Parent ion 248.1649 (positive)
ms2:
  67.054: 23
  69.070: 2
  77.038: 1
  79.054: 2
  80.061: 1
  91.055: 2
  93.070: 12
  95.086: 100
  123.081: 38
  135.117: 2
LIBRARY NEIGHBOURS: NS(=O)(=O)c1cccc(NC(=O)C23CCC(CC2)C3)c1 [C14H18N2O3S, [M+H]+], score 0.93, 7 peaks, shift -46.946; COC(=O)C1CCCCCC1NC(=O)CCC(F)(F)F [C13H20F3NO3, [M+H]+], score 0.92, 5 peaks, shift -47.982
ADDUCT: [M+H-NH3]+
FORMULA: C15H24N2O2
FRAGMENTS: 123.081 C8H11O+, 95.086 C7H11+, 93.070 C7H9+, 67.054 C5H7+
DIAGNOSTIC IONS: 69.070 = prenyl cation
GROUPS: amide
SMILES: NC(=O)CN(C(=O)C1=CCCCCC1)C1CCCC1
INSTRUMENT: Bruker timsTOF Pro 2
COLLISION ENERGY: 40 eV
CCS: 159.1
